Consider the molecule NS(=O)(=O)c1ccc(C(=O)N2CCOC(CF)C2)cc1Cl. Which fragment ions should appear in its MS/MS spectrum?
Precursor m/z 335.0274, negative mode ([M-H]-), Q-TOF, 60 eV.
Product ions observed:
77.965 999 NO2S-
88.020 126
108.032 166
125.002 283
